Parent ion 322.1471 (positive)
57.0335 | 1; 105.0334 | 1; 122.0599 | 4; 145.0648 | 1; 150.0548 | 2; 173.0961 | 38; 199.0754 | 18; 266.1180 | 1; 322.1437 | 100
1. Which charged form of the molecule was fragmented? [M+H-H2O]+
2. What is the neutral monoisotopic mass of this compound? 339.1495
3. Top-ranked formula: C18H18FN5O
4. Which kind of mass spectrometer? Orbitrap ID-X
5. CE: NCE 20%
